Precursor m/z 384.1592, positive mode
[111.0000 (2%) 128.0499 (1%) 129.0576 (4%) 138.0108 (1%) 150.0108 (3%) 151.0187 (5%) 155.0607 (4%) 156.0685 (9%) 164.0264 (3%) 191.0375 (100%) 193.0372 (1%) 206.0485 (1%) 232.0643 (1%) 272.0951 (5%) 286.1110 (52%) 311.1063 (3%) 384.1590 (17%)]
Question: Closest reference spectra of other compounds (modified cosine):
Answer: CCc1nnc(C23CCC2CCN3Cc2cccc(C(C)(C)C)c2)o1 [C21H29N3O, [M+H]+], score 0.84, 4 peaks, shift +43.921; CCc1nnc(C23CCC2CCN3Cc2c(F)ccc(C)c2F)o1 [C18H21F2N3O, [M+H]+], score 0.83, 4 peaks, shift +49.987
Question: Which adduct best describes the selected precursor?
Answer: [M+H]+
Question: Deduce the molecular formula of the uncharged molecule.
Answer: C20H22ClN5O
Question: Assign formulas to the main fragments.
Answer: 286.1110 C16H17ClN3+; 272.0951 C15H15ClN3+; 191.0375 C10H8ClN2+; 156.0685 C10H8N2+; 155.0607 C10H7N2+
Question: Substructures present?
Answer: tertiary amine; benzene ring; pyrrolidine; pyrazole; aryl chloride
Question: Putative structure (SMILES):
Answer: CCc1nnc(C23CCC2CCN3Cc2ccn(-c3ccc(Cl)cc3)n2)o1
Question: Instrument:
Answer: Bruker timsTOF Pro 2
Question: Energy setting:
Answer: stepped 20/40/60 eV
Question: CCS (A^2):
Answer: 193.4
